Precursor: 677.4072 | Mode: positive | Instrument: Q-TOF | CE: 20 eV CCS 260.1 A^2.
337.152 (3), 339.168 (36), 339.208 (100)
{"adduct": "[2M+H]+", "formula": "C21H26N2O2", "fragments": "339.208 C21H27N2O2+"}
